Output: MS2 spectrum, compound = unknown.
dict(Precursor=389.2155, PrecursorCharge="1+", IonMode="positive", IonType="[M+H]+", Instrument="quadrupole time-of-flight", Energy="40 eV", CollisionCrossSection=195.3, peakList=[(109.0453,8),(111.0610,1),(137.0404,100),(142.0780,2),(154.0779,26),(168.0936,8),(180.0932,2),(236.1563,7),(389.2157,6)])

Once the [M+H]+ adduct is accounted for, M = 389.2155 - 1.0073 = 388.2082 Da.
Filtering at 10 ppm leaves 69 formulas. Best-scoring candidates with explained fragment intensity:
C23H30ClFN2 +0.2 ppm, 100%
C18H27F3N4O2 -1.0 ppm, 100%
C21H26F2N4O +1.9 ppm, 100%
C24H25FN4 +4.9 ppm, 100%
C24H25FN4 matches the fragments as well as C21H26F2N4O; still, the formula is C21H26F2N4O (+1.9 ppm, RDBE 10).
Peak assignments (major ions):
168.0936 C8H11FN3+, loss of C13H16FNO
154.0779 C7H9FN3+, loss of C14H18FNO
137.0404 C8H6FO+, loss of C13H21FN4
109.0453 C7H6F+, loss of C14H21FN4O; fluorobenzyl
Substructures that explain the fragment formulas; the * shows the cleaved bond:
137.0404 *C(=O)c1ccc(F)c(C)c1
109.0453 *c1ccc(F)c(C)c1
Taken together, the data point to CCc1ncnc(N2CCC(C(C)NC(=O)c3ccc(F)c(C)c3)CC2)c1F (C21H26F2N4O).
